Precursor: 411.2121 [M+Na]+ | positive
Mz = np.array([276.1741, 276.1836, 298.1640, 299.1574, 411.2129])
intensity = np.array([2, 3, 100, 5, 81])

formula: C19H28N6O3
smiles: COCc1cc(CNC2CCN(c3nc(C(=O)N(C)C)nc(C)c3C)C2)no1
instrument: Bruker timsTOF Pro 2
collision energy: 20 eV
ccs: 201.0
